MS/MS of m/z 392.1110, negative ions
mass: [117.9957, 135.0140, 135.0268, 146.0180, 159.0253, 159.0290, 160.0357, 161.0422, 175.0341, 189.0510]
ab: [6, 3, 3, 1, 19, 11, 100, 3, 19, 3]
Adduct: [M-H]-
Candidate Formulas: C14H20FN3O9 (-0.2 ppm), C18H23N3O3S2 (+0.5 ppm), C20H18F3NO4 (-1.3 ppm); 140 CHNOPSFCl formulas within 10 ppm
Formula: C18H23N3O3S2
Fragments: 175.0341 C9H7N2S-; 117.9957 C3H4NO2S-
Smiles: CC1CCCCC1NC(=O)CS(=O)(=O)Cc1nnc(-c2ccccc2)s1
Name: N-(2-methylcyclohexyl)-2-[(5-phenyl-1,3,4-thiadiazol-2-yl)methanesulfonyl]acetamide
Instrument: Bruker timsTOF Pro 2
Collision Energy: 60 eV
Ccs: 192.0
